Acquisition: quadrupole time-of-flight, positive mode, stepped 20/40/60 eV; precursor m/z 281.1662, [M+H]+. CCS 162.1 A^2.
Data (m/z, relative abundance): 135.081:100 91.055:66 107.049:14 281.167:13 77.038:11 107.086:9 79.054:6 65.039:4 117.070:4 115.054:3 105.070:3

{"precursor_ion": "C15H22FN2O2+", "formula": "C15H21FN2O2", "groups": "amide; secondary amine; benzene ring; pyrrolidine", "smiles": "CCOc1ccccc1CN(C)C(=O)C1(F)CCNC1"}
